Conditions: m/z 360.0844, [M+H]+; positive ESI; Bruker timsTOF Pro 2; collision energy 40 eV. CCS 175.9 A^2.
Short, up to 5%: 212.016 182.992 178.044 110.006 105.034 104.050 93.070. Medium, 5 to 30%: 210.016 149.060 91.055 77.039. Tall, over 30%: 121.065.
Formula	C17H17N3O2S2
Fragments	210.016 C8H8N3S2+, 149.060 C9H9O2+, 121.065 C8H9O+, 91.055 C7H7+, 77.039 C6H5+
Diagnostic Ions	91.055 = benzyl/tropylium, 77.039 = phenyl
Smiles	CCn1c(SC(C(=O)OC)c2ccccc2)nnc1-c1cccs1
Name	methyl 2-{[4-ethyl-5-(thiophen-2-yl)-4H-1,2,4-triazol-3-yl]sulfanyl}-2-phenylacetate
